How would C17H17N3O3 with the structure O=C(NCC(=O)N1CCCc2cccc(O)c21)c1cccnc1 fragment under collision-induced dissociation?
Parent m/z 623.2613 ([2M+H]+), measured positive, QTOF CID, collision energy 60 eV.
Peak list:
          mz       I(rel)          ion
======================================
     106.029            6      C6H4NO+
     135.054           27     C7H7N2O+
     150.092          100     C9H12NO+
     163.050            6    C8H7N2O2+
